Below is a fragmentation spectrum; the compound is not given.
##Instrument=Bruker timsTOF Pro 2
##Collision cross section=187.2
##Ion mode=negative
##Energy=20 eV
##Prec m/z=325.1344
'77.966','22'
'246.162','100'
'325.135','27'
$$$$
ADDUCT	[M-H]-
PRECURSOR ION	C14H21N4O3S-
FRAGMENTS	246.162 C14H20N3O-; 77.966 NO2S-
FORMULA	C14H22N4O3S
SMILES	Cc1cc(C)cc(NC(=O)CN2CCN(S(N)(=O)=O)CC2)c1
